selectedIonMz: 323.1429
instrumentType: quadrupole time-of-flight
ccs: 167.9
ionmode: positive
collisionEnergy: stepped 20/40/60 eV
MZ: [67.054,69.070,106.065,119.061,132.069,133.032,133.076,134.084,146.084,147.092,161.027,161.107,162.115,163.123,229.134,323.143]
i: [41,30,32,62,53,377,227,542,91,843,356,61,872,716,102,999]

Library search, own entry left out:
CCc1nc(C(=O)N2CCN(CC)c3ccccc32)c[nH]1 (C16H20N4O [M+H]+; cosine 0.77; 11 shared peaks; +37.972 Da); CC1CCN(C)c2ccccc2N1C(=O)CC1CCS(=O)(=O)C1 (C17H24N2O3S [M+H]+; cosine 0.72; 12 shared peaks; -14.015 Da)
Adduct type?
[M+H]+
Which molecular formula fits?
C16H22N2O3S
Give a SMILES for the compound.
C1CN(CC)c2ccccc2N1C(=O)CC1CCS(=O)(=O)C1
